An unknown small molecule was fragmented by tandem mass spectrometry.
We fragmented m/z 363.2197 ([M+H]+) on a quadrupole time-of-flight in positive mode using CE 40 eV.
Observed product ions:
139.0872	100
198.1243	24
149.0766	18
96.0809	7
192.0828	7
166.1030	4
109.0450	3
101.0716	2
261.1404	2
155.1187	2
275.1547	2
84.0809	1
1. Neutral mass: 362.2118
2. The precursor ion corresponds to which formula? C19H28FN4O2+
3. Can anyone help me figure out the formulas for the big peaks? 198.1243 C9H16N3O2+; 149.0766 C10H10F+; 96.0809 C6H10N+
4. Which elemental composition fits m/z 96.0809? C6H10N+
5. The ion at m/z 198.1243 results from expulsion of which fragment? C10H12FN
6. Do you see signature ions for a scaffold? 109.0450 = fluorobenzyl
7. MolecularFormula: C19H27FN4O2
8. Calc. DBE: 8
9. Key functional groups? amide; tertiary amine; urea; benzene ring; piperidine; pyrrolidine; aryl fluoride
10. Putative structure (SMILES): CNC(=O)CN1CCC(NC(=O)N2CCC(c3ccc(F)cc3)C2)CC1
